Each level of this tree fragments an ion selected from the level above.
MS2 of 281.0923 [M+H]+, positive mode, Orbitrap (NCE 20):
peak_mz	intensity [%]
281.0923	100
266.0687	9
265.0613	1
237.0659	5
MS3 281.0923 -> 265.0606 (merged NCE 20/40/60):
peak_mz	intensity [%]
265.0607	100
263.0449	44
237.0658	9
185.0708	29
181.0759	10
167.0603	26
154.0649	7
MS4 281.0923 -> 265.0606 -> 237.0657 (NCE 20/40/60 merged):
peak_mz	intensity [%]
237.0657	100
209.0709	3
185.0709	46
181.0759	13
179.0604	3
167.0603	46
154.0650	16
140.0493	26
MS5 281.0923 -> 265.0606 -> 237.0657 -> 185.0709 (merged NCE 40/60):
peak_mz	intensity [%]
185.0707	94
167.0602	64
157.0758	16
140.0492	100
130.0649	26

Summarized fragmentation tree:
C16H13N2O3+ -(CH4)-> C15H9N2O3+ -(CO)-> C14H9N2O2+ -(C3O)-> C11H9N2O+
{"formula": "C16H12N2O3", "np_class": "Alkaloids; Tryptophan alkaloids; Carboline alkaloids", "smiles": "COc1c(OC)c2nccc3c4ccccc4n(c1=O)c23", "name": "4,5-DIMETHOXYCANTHIN-6-ONE"}
